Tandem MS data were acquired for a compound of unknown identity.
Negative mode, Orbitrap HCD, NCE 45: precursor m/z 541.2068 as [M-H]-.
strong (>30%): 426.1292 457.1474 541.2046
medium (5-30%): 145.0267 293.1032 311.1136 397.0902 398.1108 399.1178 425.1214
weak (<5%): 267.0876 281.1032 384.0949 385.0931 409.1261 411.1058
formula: C28H29F3N4O4
class: Pyridines and derivatives / Bipyridines and oligopyridines
smiles: C1CC(Oc2ncc(-c3cc(NC(=O)c4cccc(C(F)(F)F)c4)cnc3C)cc2N2CCOCC2)CCO1
